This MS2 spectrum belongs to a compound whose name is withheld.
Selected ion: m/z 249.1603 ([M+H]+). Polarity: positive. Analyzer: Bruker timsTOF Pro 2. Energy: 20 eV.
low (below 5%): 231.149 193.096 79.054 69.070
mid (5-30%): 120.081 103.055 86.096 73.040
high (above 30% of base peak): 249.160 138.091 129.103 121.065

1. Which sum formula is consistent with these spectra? C14H20N2O2
2. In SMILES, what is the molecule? O=C(NCCC1CC1)NC(CO)c1ccccc1
